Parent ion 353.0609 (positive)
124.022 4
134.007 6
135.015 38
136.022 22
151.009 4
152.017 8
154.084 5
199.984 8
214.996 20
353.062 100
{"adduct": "[M+H]+", "candidate_formulas": "C12H15Cl2F5N2 (+1.1 ppm), C13H15F3N2O2S2 (+2.6 ppm), C16H6F2N6O2 (+4.5 ppm); 141 CHNOPSFCl formulas within 10 ppm", "formula": "C13H15F3N2O2S2", "groups": "sulfonamide; pyridine; thiophene; trifluoromethyl", "smiles": "CCC(CNS(=O)(=O)c1cnc2ccsc2c1)CC(F)(F)F", "instrument": "Bruker timsTOF Pro 2", "collision_energy": "stepped 20/40/60 eV", "ccs": "173.1"}
